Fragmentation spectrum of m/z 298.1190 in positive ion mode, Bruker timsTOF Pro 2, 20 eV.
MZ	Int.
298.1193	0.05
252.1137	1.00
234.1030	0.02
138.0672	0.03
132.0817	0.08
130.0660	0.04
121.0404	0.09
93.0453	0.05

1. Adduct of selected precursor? [M+H]+
2. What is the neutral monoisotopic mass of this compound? 297.1113
3. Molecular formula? C16H15N3O3
4. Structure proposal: Cc1cnc(C(=O)N2Cc3ccccc3CC2C(=O)O)cn1
